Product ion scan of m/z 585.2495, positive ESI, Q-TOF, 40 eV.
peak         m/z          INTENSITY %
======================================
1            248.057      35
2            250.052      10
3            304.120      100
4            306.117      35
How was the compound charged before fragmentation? [2M+Na]+
Composition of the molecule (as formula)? C14H20ClN3O
